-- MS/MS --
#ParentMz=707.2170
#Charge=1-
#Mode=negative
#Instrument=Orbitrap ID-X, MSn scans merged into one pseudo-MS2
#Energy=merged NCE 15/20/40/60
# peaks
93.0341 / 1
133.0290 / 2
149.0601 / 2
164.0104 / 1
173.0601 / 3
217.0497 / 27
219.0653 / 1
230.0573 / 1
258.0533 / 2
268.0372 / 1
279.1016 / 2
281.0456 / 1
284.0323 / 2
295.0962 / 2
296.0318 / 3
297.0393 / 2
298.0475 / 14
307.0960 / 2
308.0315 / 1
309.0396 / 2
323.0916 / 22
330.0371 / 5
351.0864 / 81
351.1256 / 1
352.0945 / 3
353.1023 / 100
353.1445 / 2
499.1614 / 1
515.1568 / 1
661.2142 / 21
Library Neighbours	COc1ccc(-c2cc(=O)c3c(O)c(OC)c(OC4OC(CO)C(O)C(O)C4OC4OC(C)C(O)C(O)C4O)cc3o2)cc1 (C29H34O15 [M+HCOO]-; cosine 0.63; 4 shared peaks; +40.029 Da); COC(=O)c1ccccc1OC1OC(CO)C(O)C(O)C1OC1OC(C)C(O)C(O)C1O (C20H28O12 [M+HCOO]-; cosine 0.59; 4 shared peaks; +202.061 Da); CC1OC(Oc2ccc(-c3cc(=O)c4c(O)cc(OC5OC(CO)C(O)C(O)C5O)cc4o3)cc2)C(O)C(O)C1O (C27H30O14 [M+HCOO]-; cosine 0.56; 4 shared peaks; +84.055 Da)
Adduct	[M+HCOO]-
Formula	C32H38O15
Np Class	Shikimates and Phenylpropanoids / Flavonoids / Flavonols
Name	Epimedoside A
Smiles	CC(C)=CCc1c(OC2OC(CO)C(O)C(O)C2O)cc(O)c2c(=O)c(OC3OC(C)C(O)C(O)C3O)c(-c3ccc(O)cc3)oc12
Main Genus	Epimedium
